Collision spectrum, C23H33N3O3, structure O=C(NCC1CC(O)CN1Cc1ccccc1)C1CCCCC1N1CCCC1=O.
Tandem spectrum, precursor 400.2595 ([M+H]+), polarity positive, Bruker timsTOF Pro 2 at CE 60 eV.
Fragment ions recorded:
**> 30 %** 81.071 [C6H9+] / 91.055 [C7H7+] / 109.066 [C7H9O+]
**5–30 %** 79.056 [C6H7+] / 86.061 [C4H8NO+] / 190.123 [C12H16NO+]
**≤ 5 %** 77.040 [C6H5+] / 194.118 [C11H16NO2+]
CCS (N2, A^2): 191.2
